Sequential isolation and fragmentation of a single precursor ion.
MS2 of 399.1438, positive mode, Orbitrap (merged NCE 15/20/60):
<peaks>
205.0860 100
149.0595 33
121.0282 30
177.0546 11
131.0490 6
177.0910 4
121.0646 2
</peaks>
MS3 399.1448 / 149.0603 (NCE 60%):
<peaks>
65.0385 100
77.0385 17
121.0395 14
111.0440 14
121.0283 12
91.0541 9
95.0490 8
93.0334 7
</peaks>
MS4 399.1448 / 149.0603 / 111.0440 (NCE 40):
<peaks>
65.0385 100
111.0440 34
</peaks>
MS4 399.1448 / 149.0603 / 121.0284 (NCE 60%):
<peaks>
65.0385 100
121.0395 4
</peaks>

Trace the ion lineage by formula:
C22H23O7+, minus C13H14O5 gives C9H9O2+, minus C3H2 gives C6H7O2+
C22H23O7+, minus C13H14O5 gives C9H9O2+, minus C2H4 gives C7H5O2+
1. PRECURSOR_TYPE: [M+H]+
2. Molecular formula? C22H22O7
3. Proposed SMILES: c1cc(C(=O)CCC(=O)OCC(=O)c2ccc3c(c2)OCCO3)ccc1OCC
4. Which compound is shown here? 2-(2,3-dihydro-1,4-benzodioxin-6-yl)-2-oxoethyl 4-(4-ethoxyphenyl)-4-oxobutanoate
